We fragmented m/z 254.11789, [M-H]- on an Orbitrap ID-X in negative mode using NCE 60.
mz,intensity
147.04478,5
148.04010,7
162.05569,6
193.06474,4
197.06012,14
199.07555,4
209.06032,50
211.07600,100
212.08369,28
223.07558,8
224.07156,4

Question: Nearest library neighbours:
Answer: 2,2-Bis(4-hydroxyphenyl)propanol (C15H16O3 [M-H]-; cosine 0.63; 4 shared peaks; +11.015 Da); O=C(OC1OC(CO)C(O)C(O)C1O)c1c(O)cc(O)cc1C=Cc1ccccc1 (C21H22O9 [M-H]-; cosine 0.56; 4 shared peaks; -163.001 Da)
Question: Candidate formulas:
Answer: C11H18ClN5 (+0.4 ppm), C16H17NO2 (-3.0 ppm), C7H19FN5O2P (-3.4 ppm), C8H19ClFN5O (-4.1 ppm); 9 CHNOPSFCl formulas within 5 ppm
Question: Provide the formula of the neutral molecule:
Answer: C16H17NO2
Question: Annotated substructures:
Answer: phenol; secondary amine; benzene ring
Question: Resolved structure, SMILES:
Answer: C1NCCc2cc(O)c(O)cc2C1c1ccccc1
